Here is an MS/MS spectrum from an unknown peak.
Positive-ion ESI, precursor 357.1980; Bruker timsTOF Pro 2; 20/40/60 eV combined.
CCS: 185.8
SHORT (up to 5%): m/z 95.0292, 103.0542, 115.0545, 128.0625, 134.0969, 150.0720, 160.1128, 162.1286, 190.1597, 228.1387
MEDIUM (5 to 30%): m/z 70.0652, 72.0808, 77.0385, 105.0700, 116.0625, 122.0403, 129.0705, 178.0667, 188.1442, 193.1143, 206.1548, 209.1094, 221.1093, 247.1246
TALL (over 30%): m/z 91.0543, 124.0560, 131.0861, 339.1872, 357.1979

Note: [M+H]+ assumed; M = 357.1980 - 1.0073 = 356.1907 Da.
50 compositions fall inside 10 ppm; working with C21H25FN2O2 (+2.0 ppm; RDBE 10).
Candidate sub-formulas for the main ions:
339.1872 C21H24FN2O+, loss of water (H2O)
221.1093 C12H14FN2O+, loss of C9H12O
209.1094 C11H14FN2O+, loss of C10H12O
131.0861 C10H11+, loss of C11H15FN2O2
124.0560 C7H7FN+, loss of C14H19NO2
91.0543 C7H7+, loss of C14H19FN2O2; benzyl/tropylium
70.0652 C4H8N+, loss of C17H18FNO2; pyrrolinium (proline/pyrrolidine immonium)
Observed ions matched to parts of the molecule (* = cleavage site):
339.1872 *C(CCc1ccccc1)CN(C)C1CCN(c2ccccc2F)C1=O
221.1093 *CN(C)C1CCN(c2ccccc2F)C1=O
209.1094 *N(C)C1CCN(c2ccccc2F)C1=O
131.0861 *CC(*)CCc1ccccc1
Which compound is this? 1-(2-fluorophenyl)-3-[(2-hydroxy-4-phenylbutyl)(methyl)amino]pyrrolidin-2-one, C21H25FN2O2, SMILES CN(CC(O)CCc1ccccc1)C1CCN(c2ccccc2F)C1=O.
